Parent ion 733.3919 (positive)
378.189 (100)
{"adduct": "[2M+Na]+", "neutral_mass": "355.2008", "formula": "C19H25N5O2", "rdbe": "10", "instrument": "Bruker timsTOF Pro 2", "collision_energy": "20/40/60 eV combined", "ccs": "259.6"}
